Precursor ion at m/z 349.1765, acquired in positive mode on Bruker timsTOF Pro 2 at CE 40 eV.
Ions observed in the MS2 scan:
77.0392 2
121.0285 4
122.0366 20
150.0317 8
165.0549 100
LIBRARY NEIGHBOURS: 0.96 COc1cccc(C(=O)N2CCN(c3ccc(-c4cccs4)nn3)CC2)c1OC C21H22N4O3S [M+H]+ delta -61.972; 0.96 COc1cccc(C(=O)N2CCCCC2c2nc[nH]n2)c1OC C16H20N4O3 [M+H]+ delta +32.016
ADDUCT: [M+H]+
FORMULA: C18H24N2O5
SMILES: COc1cccc(C(=O)N2CCN(C(=O)C3CCOC3)CC2)c1OC
NAME: 1-(2,3-dimethoxybenzoyl)-4-(oxolane-3-carbonyl)piperazine
